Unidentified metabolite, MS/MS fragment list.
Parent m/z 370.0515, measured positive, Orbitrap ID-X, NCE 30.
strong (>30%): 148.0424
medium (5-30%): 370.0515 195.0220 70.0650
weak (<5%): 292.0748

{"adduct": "[M+H]+", "formula": "C14H15N3O5S2", "smiles": "CS(=O)(=O)N1CCCC1C(=O)Nc1nc2cc3c(cc2s1)OCO3"}
